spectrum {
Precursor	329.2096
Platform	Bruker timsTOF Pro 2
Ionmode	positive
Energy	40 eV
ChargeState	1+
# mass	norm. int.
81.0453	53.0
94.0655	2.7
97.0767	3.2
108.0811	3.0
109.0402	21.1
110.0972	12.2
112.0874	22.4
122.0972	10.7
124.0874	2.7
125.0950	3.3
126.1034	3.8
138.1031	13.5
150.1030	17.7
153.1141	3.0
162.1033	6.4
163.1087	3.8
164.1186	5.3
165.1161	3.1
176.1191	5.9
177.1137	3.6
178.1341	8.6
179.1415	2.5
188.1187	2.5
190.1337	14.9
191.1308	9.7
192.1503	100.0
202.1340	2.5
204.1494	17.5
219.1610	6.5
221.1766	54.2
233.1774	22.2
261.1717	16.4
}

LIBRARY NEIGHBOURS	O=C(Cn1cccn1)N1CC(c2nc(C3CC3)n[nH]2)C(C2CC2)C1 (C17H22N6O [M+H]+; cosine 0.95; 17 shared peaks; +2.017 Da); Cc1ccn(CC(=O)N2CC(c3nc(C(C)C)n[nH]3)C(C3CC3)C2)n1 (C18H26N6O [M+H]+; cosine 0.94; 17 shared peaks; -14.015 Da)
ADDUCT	[M+H]+
FORMULA	C17H24N6O
FRAGMENTS	233.1774 C13H21N4+, 221.1766 C12H21N4+, 204.1494 C12H18N3+, 192.1503 C11H18N3+, 150.1030 C8H12N3+, 112.0874 C5H10N3+, 109.0402 C5H5N2O+, 81.0453 C4H5N2+
SMILES	CC(C)c1n[nH]c(C2CN(C(=O)Cn3cccn3)CC2C2CC2)n1
